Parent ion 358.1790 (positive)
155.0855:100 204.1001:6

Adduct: [M+H]+. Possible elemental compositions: C15H29ClFNO5 (-0.3 ppm), C18H28ClNO4 (+2.9 ppm), C22H22F3N (+3.6 ppm), C16H25ClFN5O (-4.0 ppm); 27 CHNOPSFCl formulas within 5 ppm. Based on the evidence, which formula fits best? C22H22F3N. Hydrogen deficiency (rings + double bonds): 11. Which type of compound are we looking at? Naphthalenes. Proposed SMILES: CC(NCCCc1cccc(C(F)(F)F)c1)c1cccc2ccccc12. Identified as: Cinacalcet. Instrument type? Orbitrap ID-X. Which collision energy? NCE 15%.
